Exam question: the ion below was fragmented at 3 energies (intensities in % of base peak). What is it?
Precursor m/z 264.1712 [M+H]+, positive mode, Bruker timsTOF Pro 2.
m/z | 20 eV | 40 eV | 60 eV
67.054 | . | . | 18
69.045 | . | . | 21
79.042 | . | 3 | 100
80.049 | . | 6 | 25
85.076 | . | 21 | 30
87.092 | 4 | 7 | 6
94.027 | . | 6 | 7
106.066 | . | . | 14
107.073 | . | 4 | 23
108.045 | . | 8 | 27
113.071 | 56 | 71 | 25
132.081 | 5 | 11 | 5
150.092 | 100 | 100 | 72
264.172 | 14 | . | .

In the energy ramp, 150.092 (C9H12NO+) starts as the base peak and 79.042 (C5H5N+) ends as it.
Fragments: 150.092 C9H12NO+; 132.081 C9H10N+; 113.071 C5H9N2O+; 108.045 C6H6NO+; 107.073 C7H9N+; 106.066 C7H8N+; 85.076 C4H9N2+; 80.049 C5H6N+
Formula: C14H21N3O2
Name: 1-methyl-4-[4-(2-methylpropyl)-1H-pyrrole-2-carbonyl]piperazin-2-one
Smiles: CC(C)Cc1c[nH]c(C(=O)N2CCN(C)C(=O)C2)c1
